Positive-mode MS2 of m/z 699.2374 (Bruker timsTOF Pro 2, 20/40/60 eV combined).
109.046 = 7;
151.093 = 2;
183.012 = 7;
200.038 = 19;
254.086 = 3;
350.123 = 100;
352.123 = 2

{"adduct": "[2M+H]+", "formula": "C18H20FNO3S", "fragments": "200.038 C8H10NO3S+", "smiles": "c1(C(C)(C)CNC(=O)c2cccc(S(C)(=O)=O)c2)ccccc1F"}
